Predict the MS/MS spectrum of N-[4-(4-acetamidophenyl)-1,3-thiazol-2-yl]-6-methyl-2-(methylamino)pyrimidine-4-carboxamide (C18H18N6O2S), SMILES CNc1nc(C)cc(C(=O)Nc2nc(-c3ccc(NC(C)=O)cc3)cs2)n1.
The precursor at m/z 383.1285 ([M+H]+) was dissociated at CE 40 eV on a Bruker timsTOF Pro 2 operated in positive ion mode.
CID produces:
122.072 999
95.061 500
216.060 189
124.088 124
81.046 114
175.033 104
383.130 100
260.050 50
